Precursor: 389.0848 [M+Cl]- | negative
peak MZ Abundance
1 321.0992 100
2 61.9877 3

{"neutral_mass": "354.1150", "formula": "C18H18N4O2S", "instrument": "Orbitrap ID-X", "collision_energy": "NCE 15"}
